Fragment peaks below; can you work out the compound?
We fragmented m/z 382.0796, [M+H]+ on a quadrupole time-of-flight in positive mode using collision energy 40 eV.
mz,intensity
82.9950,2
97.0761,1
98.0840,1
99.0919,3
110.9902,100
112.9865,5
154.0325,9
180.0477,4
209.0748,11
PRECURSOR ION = C17H18ClFN3O2S+
FORMULA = C17H17ClFN3O2S
RDBE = 10
GROUPS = amide; tertiary amine; benzene ring; piperazine; thiophene; aryl fluoride; aryl chloride
SMILES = O=C(CN1CCN(C(=O)c2cccs2)CC1)Nc1cc(Cl)ccc1F
